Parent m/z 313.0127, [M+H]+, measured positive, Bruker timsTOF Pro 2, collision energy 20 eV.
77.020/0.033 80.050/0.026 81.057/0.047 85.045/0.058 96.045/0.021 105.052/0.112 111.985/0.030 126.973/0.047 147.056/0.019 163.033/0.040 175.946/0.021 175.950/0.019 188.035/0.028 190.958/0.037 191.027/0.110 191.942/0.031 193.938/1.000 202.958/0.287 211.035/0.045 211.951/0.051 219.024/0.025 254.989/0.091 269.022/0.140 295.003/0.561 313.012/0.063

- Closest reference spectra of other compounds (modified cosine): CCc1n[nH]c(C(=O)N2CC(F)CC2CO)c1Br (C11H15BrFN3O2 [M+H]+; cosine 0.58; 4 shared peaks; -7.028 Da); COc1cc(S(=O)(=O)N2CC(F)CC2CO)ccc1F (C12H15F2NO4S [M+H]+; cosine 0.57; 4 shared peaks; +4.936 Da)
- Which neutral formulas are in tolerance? C9H10F2N2O4S2 (+1.3 ppm), C13H9ClO7 (+5.6 ppm), C10H11F2O5PS (+6.8 ppm), C12H4ClF3N4O (+9.1 ppm); 100 CHNOPSFCl formulas within 10 ppm
- So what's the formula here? C9H10F2N2O4S2
- double_bond_equivalents: 5
- What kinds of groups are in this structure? carboxylic acid; sulfonamide; thiazole
- SMILES: O=C(O)c1ncsc1S(=O)(=O)NCCC1CC1(F)F
